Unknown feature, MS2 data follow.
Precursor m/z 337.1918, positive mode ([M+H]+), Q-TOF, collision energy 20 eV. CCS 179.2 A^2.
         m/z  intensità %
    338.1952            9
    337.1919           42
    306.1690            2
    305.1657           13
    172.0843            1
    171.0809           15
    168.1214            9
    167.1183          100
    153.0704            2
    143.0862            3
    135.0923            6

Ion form [M+H]+; neutral M computed as 337.1918 - 1.0073 = 336.1845.
My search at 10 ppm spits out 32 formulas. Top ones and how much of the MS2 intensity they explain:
C18H25FN2O3 -1.2 ppm, 77%
C21H24N2O2 +2.2 ppm, 86%
C11H22F2N8O2 +3.4 ppm, 84%
C14H21FN8O +6.8 ppm, 79%
Tied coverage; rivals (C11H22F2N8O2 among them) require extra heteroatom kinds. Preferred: C21H24N2O2, +2.2 ppm, RDBE 11.
Assign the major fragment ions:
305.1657 C20H21N2O+, loss of methanol (CH4O)
171.0809 C12H11O+, loss of C9H14N2O
167.1183 C9H15N2O+, loss of C12H10O
143.0862 C11H11+, loss of C10H14N2O2
135.0923 C8H11N2+, loss of C13H14O2
Fragment-to-structure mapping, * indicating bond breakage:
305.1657 *CCN(Cc1ccccn1)C(=O)C1CC12CCc1ccccc12
171.0809 *C(=O)C1CC12CCc1ccccc12
167.1183 *N(CCOC)Cc1ccccn1
143.0862 *C1CC12CCc1ccccc12
The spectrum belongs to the C21H24N2O2 compound COCCN(Cc1ccccn1)C(=O)C1CC12CCc1ccccc12.
